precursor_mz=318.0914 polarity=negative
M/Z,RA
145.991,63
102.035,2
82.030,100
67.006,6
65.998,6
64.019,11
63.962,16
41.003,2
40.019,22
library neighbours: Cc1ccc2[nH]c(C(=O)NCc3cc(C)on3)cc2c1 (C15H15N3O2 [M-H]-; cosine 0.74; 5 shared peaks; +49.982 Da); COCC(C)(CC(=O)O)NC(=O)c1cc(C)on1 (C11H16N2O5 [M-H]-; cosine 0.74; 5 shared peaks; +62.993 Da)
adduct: [M-H]-
neutral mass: 319.0991
candidate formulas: C15H17N3O3S (-1.2 ppm), C7H19ClFN7O2S (-2.1 ppm), C12H15F2N3O5 (+2.2 ppm); 31 CHNOPSFCl formulas within 5 ppm
formula: C15H17N3O3S
precursor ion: C15H16N3O3S-
fragments: 145.991 C4H4NO3S-; 82.030 C4H4NO-; 40.019 C2H2N-
rdbe: 9
smiles: CCCN(Cc1ccc(C#N)cc1)S(=O)(=O)Cc1ccno1
instrument: Orbitrap ID-X, MSn scans merged into one pseudo-MS2
collision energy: merged NCE 15/20/40/60
